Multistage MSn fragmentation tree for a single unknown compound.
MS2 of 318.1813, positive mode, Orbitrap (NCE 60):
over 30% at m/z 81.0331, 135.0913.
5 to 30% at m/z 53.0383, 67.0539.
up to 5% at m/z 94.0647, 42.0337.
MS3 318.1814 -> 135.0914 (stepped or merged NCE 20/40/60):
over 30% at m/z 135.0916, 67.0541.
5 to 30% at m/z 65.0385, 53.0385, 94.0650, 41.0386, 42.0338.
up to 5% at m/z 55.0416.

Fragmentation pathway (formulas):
C17H24N3O3+ -(C9H13NO3)-> C8H11N2+
Adduct	[M+H]+
Formula	C17H23N3O3
Smiles	CCOCC(=O)N(Cc1ccco1)Cc1nn(C)c2c1CCC2
